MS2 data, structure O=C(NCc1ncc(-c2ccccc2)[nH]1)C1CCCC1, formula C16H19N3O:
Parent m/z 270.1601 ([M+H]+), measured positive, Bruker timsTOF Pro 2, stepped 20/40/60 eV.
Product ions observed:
strong (>30%): 157.077 [C10H9N2+] 270.161 [C16H20N3O+]
medium (5-30%): 103.055 104.052 174.103 [C10H12N3+]
weak (<5%): 77.039 [C6H5+] 114.092 [C6H12NO+] 117.058 130.066 145.077 [C9H9N2+]
Ion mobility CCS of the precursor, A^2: 170.0
